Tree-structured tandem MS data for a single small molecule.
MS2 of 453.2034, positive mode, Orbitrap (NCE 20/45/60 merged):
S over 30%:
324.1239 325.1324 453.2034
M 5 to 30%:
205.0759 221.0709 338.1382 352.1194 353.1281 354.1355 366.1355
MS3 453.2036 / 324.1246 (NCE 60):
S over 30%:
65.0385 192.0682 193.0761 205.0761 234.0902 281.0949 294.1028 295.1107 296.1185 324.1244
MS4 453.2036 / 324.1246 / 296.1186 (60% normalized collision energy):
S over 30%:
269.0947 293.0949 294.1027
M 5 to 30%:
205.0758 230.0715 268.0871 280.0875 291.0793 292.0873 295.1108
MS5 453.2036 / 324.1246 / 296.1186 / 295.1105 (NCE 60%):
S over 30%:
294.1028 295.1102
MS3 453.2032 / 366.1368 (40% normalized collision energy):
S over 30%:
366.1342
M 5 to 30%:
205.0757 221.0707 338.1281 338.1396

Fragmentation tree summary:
C26H25N6O2+, minus C6H11NO2 gives C20H14N5+, minus N2 gives C20H14N3+, minus H gives C20H13N3+
C26H25N6O2+, minus C4H9NO gives C22H16N5O+
Determine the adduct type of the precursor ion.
[M+H]+
Which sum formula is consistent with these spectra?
C26H24N6O2
Enter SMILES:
CC(C)NC(=O)COc1cccc(-c2nc(Nc3ccc4[nH]ncc4c3)c3ccccc3n2)c1
